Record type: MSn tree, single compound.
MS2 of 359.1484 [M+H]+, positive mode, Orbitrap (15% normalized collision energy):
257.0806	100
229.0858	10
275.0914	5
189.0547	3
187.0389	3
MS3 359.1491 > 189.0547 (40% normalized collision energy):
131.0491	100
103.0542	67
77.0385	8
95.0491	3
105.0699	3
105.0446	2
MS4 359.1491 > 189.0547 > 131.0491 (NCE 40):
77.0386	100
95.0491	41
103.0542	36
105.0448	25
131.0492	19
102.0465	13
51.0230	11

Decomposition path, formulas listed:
C20H23O6+ -(C9H14O3)-> C11H9O3+ -(C2H2O2)-> C9H7O+
Molecular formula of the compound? C20H22O6. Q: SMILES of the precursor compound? C=C1COC(c2c(OC)ccc3ccc(=O)oc23)C1OC(=O)CC(C)C.
